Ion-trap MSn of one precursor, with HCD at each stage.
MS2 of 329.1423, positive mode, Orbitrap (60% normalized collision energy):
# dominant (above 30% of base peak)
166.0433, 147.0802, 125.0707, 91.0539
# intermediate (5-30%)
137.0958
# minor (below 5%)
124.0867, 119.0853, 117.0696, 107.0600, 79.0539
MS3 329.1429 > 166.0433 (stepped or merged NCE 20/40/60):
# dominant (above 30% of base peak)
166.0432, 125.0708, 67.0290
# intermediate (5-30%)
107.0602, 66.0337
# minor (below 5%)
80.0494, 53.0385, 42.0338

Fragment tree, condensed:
C17H21N4OS+ -(C10H13NO)-> C7H8N3S+
What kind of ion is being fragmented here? [M+H]+
Which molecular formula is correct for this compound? C17H20N4OS
Structure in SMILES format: Cc1cc(C)nc(NC(=S)NC(=O)c2ccc(C(C)C)cc2)n1
What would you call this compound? N-[(4,6-dimethylpyrimidin-2-yl)carbamothioyl]-4-(propan-2-yl)benzamide
